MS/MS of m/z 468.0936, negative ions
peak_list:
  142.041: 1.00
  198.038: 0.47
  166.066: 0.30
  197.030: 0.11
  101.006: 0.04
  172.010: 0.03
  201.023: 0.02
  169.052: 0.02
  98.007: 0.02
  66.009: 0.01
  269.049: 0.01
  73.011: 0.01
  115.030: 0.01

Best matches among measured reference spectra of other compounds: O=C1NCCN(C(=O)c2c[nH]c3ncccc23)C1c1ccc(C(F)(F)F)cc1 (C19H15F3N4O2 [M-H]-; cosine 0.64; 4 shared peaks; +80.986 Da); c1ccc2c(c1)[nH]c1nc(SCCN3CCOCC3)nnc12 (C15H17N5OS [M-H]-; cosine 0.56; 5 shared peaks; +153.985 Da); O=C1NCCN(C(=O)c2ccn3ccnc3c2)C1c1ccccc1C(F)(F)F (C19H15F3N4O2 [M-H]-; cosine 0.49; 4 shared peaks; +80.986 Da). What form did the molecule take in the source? [M-H]-. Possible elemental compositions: C20H19F3N3O5P (-1.2 ppm), C33H12FN3 (-1.4 ppm), C25H19N5OS2 (-4.7 ppm); 176 CHNOPSFCl formulas within 5 ppm. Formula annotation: C25H19N5OS2. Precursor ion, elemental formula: C25H18N5OS2-. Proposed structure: CCC(Sc1nnc2c(n1)[nH]c1ccccc12)C(=O)N1c2ccccc2Sc2ccccc21. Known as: inauhzin. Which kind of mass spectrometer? Orbitrap ID-X. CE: 60% (normalized).
